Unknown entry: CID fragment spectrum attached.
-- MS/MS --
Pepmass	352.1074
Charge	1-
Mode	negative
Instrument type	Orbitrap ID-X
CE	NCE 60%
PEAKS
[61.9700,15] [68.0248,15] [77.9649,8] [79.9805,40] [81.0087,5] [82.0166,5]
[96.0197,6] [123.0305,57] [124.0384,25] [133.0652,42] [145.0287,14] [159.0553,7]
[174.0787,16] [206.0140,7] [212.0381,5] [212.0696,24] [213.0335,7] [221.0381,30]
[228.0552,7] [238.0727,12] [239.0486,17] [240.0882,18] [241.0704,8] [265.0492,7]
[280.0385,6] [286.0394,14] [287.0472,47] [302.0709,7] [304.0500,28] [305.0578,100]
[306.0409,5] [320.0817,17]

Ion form [M-H]-; neutral M computed as 352.1074 + 1.0073 = 353.1147.
Candidates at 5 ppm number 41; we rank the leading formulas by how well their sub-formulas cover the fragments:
C14H19N5O4S -3.1 ppm, 94%
C9H20ClN9O2S -0.7 ppm, 90%
C12H18F3N5O2S +3.8 ppm, 82%
C10H21ClN7O3P +4.2 ppm, 75%
Formula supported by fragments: C14H19N5O4S, -3.1 ppm, RDBE 8.
Peak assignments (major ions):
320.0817 C13H14N5O3S-, loss of methanol (CH4O)
305.0578 C14H13N2O4S-, loss of H5N3
304.0500 C12H10N5O3S-, loss of C2H8O
286.0394 C12H8N5O2S-, loss of C2H10O2
133.0652 C9H9O-, loss of C5H9N5O3S
124.0384 C4H4N4O-, loss of C10H14NO3S
123.0305 C4H3N4O-, loss of C10H15NO3S
79.9805 H2NO2S-, loss of C14H16N4O2
61.9700 NOS-, loss of C14H18N4O3
Each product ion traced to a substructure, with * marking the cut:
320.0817 *c1cc(C(C)C)c(Oc2cnc(N)nc2N)cc1S(N)(=O)=O
124.0384 *Oc1cnc(N)nc1N
123.0305 *Oc1cnc(N)nc1N
79.9805 *S(N)(=O)=O
Identified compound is Gefapixant; C14H19N5O4S; COc1cc(C(C)C)c(Oc2cnc(N)nc2N)cc1S(N)(=O)=O
